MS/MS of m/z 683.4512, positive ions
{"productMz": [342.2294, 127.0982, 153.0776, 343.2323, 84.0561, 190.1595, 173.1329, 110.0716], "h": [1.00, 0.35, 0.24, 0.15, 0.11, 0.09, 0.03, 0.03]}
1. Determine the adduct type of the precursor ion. [2M+H]+
2. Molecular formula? C19H27N5O
3. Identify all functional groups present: urea; benzene ring
4. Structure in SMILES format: Cc1cccc(C2(CNC(=O)NC(C)c3nncn3C)CCCC2)c1
5. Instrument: Bruker timsTOF Pro 2
6. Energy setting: stepped 20/40/60 eV
7. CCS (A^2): 256.8
